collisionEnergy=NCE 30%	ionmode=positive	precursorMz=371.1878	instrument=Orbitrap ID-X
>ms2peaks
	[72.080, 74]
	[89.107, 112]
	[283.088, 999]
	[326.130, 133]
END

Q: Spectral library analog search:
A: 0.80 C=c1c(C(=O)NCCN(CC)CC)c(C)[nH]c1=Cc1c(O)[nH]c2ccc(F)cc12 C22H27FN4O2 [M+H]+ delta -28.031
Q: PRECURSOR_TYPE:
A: [M+H]+
Q: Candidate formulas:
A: C20H23FN4O2 (+0.1 ppm), C22H27ClN2O (-1.8 ppm), C15H23F5N4O (+3.6 ppm); 34 CHNOPSFCl formulas within 5 ppm
Q: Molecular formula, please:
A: C20H23FN4O2
Q: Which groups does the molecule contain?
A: amide; lactam; secondary amine; benzene ring; aryl fluoride
Q: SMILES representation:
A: c1(C)c(C=C2C(=O)Nc3ccc(F)cc32)[nH]c(C)c1C(=O)NCCNCC
Q: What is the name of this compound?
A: N-Desethyl Sunitinib
